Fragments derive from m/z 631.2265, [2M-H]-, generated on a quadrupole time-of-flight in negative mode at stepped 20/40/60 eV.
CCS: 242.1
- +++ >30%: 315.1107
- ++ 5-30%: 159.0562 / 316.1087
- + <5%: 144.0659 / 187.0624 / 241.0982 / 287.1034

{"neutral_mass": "316.1172", "formula": "C15H16N4O4", "fragments": "187.0624 C9H7N4O-", "name": "4-hydroxy-1-[4-(1H-1,2,3-triazol-1-yl)benzoyl]piperidine-4-carboxylic acid", "smiles": "O=C(c1ccc(-n2ccnn2)cc1)N1CCC(O)(C(=O)O)CC1"}
